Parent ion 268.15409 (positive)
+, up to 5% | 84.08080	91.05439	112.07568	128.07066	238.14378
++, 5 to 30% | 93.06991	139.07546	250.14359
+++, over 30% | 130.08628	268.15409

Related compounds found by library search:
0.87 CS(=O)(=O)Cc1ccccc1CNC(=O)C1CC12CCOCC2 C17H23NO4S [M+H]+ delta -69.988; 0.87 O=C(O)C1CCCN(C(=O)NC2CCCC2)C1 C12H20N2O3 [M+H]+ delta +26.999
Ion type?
[M+H]+
Neutral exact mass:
267.1471
Top-ranked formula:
C14H21NO4
Label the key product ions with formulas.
250.14359 C14H20NO3+, 139.07546 C8H11O2+, 130.08628 C6H12NO2+, 112.07568 C6H10NO+, 93.06991 C7H9+
What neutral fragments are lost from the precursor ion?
H2O (water) to 250.14359
Structure, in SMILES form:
O=C(O)C1CCCN(C(=O)C2CC23CCOCC3)C1
Instrument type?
Orbitrap ID-X
Which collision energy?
20% (normalized)
